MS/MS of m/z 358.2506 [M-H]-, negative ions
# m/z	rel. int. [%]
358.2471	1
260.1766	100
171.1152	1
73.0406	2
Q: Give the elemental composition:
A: C21H33N3O2
Q: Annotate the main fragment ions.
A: 260.1766 C15H22N3O-
Q: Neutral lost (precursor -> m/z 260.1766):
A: C6H10O
Q: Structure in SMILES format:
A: CC(NC(=O)CNC(=O)CC(C)(C)C)C1CCN(Cc2ccccc2)C1
Q: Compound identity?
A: N-({[1-(1-benzylpyrrolidin-3-yl)ethyl]carbamoyl}methyl)-3,3-dimethylbutanamide
Q: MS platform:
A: Bruker timsTOF Pro 2
Q: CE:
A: 40 eV
Q: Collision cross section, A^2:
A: 199.0
